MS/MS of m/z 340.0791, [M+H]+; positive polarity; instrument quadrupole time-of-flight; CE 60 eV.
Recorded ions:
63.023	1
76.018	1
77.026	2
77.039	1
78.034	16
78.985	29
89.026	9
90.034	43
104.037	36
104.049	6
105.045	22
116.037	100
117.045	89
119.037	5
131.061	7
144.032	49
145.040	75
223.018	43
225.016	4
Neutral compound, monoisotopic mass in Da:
339.0711
What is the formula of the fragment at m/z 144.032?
C8H4N2O+
What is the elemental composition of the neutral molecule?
C14H17N3O3S2
Moieties:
amide; thioether; pyridine; imidazole
Assigned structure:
c1cccc2c(C(=O)N3CCCSCC3)nc(S(C)(=O)=O)n12
What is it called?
4-{3-methanesulfonylimidazo[1,5-a]pyridine-1-carbonyl}-1,4-thiazepane
